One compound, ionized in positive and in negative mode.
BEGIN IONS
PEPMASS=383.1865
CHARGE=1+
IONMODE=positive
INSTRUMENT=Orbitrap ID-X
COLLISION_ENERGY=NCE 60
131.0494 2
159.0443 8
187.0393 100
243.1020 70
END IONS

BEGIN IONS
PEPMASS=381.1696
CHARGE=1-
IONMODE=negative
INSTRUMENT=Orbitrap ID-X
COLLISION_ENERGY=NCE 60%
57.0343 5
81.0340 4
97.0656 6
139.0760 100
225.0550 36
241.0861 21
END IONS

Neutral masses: 382.1792 from 383.1865 as [M+H]+, 382.1769 from 381.1696 as [M-H]-.
Question: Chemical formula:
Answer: C23H26O5
Question: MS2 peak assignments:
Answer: from the [M-H]- precursor, 241.0861 C15H13O3-, 225.0550 C14H9O3-, 139.0760 C8H11O2-, 97.0656 C6H9O-, 57.0343 C3H5O-
Question: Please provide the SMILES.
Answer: CC1(C)CC(=O)C2=C(C1)OC1=C(C(=O)CC(C)(C)C1)C2c1ccc(O)cc1O
